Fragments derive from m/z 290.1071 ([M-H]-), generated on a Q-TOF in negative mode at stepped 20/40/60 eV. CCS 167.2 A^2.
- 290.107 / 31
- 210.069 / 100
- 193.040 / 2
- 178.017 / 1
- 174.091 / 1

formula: C15H18ClN3O
precursor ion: C15H17ClN3O-
fragments: 210.069 C11H13ClNO-
smiles: CC(C)(Cc1cccc(Cl)c1)C(=O)NCc1cc[nH]n1
name: 3-(3-chlorophenyl)-2,2-dimethyl-N-[(1H-pyrazol-3-yl)methyl]propanamide
